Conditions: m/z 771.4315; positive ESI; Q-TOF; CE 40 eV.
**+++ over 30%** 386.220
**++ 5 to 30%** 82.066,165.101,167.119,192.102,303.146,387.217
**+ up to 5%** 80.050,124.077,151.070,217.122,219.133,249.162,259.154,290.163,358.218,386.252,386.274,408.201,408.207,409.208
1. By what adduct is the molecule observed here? [2M+H]+
2. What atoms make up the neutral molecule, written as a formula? C20H27N5O3
3. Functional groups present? amide; methoxy; secondary amine; benzene ring; piperidine
4. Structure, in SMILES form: COc1cc2c(cc1OC)CN(C(=O)c1nnn(C3CCNCC3)c1C)CC2
